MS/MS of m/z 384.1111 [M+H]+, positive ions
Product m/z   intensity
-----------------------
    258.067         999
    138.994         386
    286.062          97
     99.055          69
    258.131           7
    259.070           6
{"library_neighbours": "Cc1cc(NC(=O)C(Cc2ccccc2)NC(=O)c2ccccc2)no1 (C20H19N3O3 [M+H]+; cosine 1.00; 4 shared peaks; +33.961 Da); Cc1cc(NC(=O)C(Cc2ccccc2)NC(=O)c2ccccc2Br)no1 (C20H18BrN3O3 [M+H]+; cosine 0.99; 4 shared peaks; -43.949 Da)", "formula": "C20H18ClN3O3", "fragments": "286.062 C16H13ClNO2+; 258.067 C15H13ClNO+; 138.994 C7H4ClO+; 99.055 C4H7N2O+", "smiles": "Cc1cc(NC(=O)C(Cc2ccccc2)NC(=O)c2ccccc2Cl)no1", "instrument": "Orbitrap ID-X", "collision_energy": "NCE 20%"}
